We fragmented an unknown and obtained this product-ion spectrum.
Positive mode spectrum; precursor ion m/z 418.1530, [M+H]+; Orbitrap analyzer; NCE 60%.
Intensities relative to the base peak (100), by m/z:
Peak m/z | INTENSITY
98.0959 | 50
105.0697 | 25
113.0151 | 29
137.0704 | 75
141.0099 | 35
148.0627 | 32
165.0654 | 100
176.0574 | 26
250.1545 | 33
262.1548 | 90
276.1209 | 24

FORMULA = C21H24ClN3O4
SMILES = O=C(COc1ccc(Cl)cc1)Nc1cc(C(=O)N2CCC(C)CC2)cn(C)c1=O
